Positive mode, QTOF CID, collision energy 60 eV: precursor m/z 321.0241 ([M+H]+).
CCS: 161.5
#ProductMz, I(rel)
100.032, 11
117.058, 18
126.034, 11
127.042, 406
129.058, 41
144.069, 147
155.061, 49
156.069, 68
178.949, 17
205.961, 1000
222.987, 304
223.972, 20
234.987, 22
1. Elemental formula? C14H13BrN2O2
2. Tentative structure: O=C(Nc1nccc2cc(Br)ccc12)C1CCOC1
